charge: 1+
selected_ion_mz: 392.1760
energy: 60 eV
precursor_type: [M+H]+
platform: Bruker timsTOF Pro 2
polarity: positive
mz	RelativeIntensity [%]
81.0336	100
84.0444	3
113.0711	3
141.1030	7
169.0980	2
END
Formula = C18H25N5O3S
Smiles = CC(C)c1nnc(SCCCN2C(=O)NC(C)(C)C2=O)n1Cc1ccco1
